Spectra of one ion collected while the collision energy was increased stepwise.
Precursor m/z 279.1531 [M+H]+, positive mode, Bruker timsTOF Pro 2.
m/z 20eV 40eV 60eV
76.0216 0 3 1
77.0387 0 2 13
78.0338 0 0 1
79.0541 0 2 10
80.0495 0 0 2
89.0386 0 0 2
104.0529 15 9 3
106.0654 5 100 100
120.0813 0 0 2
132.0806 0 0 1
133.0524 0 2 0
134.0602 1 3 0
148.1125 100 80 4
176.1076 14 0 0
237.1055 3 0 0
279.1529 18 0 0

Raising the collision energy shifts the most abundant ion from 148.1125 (C10H14N+) to 106.0654 (C7H8N+).
- Assigned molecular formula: C15H22N2OS
- Connectivity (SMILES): CC(C)Nc1ccc(CC(=O)N2CCSCC2)cc1
